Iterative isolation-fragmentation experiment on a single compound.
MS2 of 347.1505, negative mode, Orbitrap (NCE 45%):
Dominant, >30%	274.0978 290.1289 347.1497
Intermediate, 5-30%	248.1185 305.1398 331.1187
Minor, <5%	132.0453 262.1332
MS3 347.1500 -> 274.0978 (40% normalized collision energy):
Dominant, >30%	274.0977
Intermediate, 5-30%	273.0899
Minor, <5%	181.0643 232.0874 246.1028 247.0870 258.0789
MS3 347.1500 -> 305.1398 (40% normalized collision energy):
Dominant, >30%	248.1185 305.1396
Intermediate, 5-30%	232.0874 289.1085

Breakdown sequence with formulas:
C20H19N4O2- -(C3H7NO)-> C17H12N3O-
C20H19N4O2- -(C2H2O)-> C18H17N4O-
- Determine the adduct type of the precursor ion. [M-H]-
- Which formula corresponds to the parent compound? C20H20N4O2
- Which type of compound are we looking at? Bipyridines and oligopyridines
- What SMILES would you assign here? CCc1c(-c2ccc(C(=O)NC)nc2)cnc(N)c1-c1ccc(O)cc1
